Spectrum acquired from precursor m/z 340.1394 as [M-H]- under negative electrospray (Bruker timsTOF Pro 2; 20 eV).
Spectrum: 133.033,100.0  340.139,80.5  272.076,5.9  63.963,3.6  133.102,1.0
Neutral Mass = 341.1461
Formula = C17H24FNO3S
Fragments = 272.076 C12H15FNO3S-, 133.033 C5H9O2S-, 63.963 O2S-
Rdbe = 6
Smiles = CC(C)(NC(=O)CCS(=O)(=O)C1CCCC1)c1cccc(F)c1
